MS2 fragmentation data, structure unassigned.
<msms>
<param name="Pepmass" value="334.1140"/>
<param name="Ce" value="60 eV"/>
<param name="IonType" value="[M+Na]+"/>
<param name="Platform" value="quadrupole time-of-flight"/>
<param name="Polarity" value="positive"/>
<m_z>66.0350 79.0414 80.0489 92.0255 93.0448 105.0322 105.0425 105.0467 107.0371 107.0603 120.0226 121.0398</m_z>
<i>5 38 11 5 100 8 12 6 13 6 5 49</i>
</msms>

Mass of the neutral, [M+Na]+ basis: 334.1140 - 22.9892 = 311.1248 Da
35 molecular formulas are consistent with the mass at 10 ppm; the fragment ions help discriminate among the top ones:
C15H16F3N3O +0.7 ppm, 100%
C10H14FN9O2 -2.2 ppm, 100%
C11H18N7O2P -3.8 ppm, 100%
C12H18ClN7O -4.4 ppm, 100%
C8H13F4N9 +5.7 ppm, 100%
Spectrum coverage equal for C15H16F3N3O and C8H13F4N9. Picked C15H16F3N3O, +0.7 ppm, RDBE 8.
Product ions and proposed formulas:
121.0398 C6H5N2O+, loss of C9H11F3NNa
107.0603 C6H7N2+, loss of C9H9F3NNaO
107.0371 C6H5NO+, loss of C9H11F3N2Na
93.0448 C5H5N2+, loss of C10H11F3NNaO
80.0489 C5H6N+, loss of C10H10F3N2NaO
79.0414 C5H5N+, loss of C10H11F3N2NaO
Fragment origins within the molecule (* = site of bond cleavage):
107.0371 *Cc1ccc(C(*)=O)[nH]1
93.0448 *NCc1ccc(*)[nH]1
80.0489 *Cc1ccc(*)[nH]1
79.0414 *Cc1ccc(*)[nH]1
Formula C15H16F3N3O - structure CN(C)C(=O)c1ccc(CNc2ccc(C(F)(F)F)cc2)[nH]1.
